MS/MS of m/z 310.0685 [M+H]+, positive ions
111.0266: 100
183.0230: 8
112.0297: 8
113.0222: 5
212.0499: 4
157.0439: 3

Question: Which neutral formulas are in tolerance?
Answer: C13H15N3O2S2 (+2.1 ppm), C10H8FN7O4 (-3.1 ppm), C11H17FNO4PS (+4.0 ppm), C17H11NO5 (-8.1 ppm), C13H12FN3O3S (+9.3 ppm); 65 CHNOPSFCl formulas within 10 ppm
Question: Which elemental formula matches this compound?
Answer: C13H15N3O2S2
Question: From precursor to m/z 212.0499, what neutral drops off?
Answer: C5H6S
Question: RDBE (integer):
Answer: 8
Question: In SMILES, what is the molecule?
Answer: C1OCCc2nc(NC(=O)NCc3ccc(C)s3)sc21
Question: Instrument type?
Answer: Bruker timsTOF Pro 2
Question: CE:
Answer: 20 eV
Question: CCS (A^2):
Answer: 170.0
